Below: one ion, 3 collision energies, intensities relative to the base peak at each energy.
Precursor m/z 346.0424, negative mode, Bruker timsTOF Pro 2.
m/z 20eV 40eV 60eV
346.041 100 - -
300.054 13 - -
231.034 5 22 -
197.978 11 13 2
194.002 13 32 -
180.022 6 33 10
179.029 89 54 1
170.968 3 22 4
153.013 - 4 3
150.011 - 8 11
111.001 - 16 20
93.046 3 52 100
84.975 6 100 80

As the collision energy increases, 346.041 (C16H13ClN3O2S-) gives way to 93.046 (C5H5N2-) as the dominant ion.
Which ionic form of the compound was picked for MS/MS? [M-H]-. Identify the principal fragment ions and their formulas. 300.054 C15H11ClN3O2-; 197.978 C8H5ClNOS-; 194.002 C9H5ClNO2-; 180.022 C9H7ClNO-; 179.029 C8H7N2OS-; 150.011 C8H5ClN-; 111.001 C6H4Cl-; 93.046 C5H5N2-. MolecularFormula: C16H14ClN3O2S. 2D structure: O=C(Nc1ccncc1)C1CSCN1C(=O)c1ccc(Cl)cc1.
